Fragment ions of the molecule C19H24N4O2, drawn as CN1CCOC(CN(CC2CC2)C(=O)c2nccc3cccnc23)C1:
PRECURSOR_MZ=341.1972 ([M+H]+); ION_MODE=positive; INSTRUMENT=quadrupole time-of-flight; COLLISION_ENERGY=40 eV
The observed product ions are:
287.1500	18
185.1083	11
183.0923	10
172.0874	8
170.0720	23
159.0561	100
157.0403	24
143.0608	11
131.0612	29
129.0456	68
114.0922	65
112.0765	72
Ion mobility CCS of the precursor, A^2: 177.3
